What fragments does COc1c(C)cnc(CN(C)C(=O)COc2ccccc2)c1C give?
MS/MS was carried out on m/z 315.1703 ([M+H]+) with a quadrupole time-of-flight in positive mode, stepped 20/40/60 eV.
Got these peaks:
77.0389 295 C6H5+
93.0704 239 C7H9+
120.0815 525 C8H10N+
150.0922 552 C9H12NO+
179.1186 223 C10H15N2O+
221.1290 210 C12H17N2O2+
315.1709 1000 C18H23N2O3+
Collision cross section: 170.9
